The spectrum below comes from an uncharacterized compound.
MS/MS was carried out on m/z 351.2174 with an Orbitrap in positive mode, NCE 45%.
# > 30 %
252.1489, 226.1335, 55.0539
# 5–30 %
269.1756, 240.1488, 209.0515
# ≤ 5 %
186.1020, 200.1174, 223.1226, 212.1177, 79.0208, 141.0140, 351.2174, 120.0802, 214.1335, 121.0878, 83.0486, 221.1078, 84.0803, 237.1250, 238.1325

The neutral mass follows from [M+H]+ as 351.2174 - 1.0073 = 350.2101 Da.
Of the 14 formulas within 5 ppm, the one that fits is C21H26N4O (-1.5 ppm, RDBE 11).
Formulas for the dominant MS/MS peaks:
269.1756 C16H21N4+, loss of C5H6O
252.1489 C16H18N3+, loss of C5H9NO
240.1488 C15H18N3+, loss of C6H9NO
226.1335 C14H16N3+, loss of C7H11NO
200.1174 C12H14N3+, loss of C9H13NO
186.1020 C11H12N3+, loss of C10H15NO
55.0539 C4H7+, loss of C17H20N4O
Cleavage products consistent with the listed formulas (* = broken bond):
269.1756 *N1CCCC(c2ccnc(Nc3ccccc3C)n2)C1
252.1489 *CCCC(C*)c1ccnc(Nc2ccccc2C)n1
200.1174 *C(*)c1ccnc(Nc2ccccc2C)n1
186.1020 *c1ccnc(Nc2ccccc2C)n1
Pretty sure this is Cc1ccccc1Nc1nccc(C2CCCN(C(=O)C3CCC3)C2)n1 - formula checks out as C21H26N4O.
